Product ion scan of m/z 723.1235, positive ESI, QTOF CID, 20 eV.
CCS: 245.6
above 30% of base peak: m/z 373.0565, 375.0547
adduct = [2M+Na]+
formula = C16H15ClN2O5
rdbe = 10
